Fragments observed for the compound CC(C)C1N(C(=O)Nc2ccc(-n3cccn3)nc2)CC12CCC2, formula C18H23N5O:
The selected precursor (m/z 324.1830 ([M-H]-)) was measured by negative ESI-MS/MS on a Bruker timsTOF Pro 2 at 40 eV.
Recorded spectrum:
Major	159.0674 [C8H7N4-]
Moderate	158.0358	185.0466 [C9H5N4O-]	324.1807 [C18H22N5O-]
Minor	158.0591
